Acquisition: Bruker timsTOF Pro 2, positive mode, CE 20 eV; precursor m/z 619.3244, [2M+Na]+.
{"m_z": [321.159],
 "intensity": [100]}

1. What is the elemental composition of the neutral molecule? C18H22N2O2
2. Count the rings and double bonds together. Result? 9
